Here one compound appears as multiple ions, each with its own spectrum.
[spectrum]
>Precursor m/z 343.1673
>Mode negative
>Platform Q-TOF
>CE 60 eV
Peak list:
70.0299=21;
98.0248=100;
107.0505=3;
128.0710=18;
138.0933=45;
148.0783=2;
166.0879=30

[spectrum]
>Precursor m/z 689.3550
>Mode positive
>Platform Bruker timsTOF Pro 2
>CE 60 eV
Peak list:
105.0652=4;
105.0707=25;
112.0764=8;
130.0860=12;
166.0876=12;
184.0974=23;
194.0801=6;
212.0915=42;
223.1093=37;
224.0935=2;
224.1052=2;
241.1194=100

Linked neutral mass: 344.1746 from 343.1673 as [M-H]-; 344.1739 from 689.3550 as [2M+H]+
So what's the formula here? C19H24N2O4
Note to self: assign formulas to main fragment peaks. from the [2M+H]+ precursor, 241.1194 C11H17N2O4+; 223.1093 C11H15N2O3+; 212.0915 C10H14NO4+; 184.0974 C9H14NO3+; 105.0707 C8H9+
What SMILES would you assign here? c1ccccc1C(C)N1CC(C(=O)N2CCCC(C(=O)O)C2)CC1=O
